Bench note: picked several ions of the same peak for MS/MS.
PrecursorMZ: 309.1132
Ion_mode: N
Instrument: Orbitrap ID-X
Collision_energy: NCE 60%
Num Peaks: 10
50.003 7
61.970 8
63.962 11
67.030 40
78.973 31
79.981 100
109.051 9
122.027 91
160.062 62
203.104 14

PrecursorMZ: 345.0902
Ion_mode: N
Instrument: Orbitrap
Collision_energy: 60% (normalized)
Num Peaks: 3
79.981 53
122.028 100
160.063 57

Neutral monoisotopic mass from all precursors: 310.1205 from 309.1132 as [M-H]-; 310.1208 from 345.0902 as [M+Cl]-.
FORMULA	C12H18N6O2S
FRAGMENTS	from the [M-H]- precursor, 160.062 C7H6N5-, 122.027 C3H8NO2S-, 79.981 H2NO2S-, 78.973 HNO2S-, 67.030 C3H3N2-
NAME	N-(2-((6-(1H-pyrazol-1-yl)pyridazin-3-yl)amino)ethyl)propane-1-sulfonamide
SMILES	CCCS(=O)(=O)NCCNc1ccc(-n2cccn2)nn1
